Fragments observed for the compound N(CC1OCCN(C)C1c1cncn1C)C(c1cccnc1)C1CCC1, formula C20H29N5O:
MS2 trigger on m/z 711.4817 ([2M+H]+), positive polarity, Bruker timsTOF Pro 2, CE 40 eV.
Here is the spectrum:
# MZ	Int.	ion
83.0618	5	C4H7N2+
175.1263	18
182.1284	80	C9H16N3O+
281.1792	12
356.2441	100	C20H30N5O+
Collision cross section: 264.1
